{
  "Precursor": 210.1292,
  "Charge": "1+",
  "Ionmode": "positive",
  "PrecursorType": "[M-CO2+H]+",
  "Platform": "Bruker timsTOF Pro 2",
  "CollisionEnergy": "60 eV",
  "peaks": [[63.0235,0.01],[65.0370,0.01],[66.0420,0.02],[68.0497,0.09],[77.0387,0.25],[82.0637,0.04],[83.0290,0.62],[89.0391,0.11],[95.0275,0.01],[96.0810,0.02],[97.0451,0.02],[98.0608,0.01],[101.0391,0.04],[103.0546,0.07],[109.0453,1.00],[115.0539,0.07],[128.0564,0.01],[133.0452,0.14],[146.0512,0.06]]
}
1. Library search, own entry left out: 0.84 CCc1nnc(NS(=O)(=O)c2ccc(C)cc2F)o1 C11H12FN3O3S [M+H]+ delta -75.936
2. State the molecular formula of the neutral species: C13H16FNO3
3. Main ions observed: 109.0453 C7H6F+; 103.0546 C8H7+; 89.0391 C7H5+; 77.0387 C6H5+; 68.0497 C4H6N+
4. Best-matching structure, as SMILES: COC(=O)C(C)(C)NC(=O)c1ccc(F)cc1C
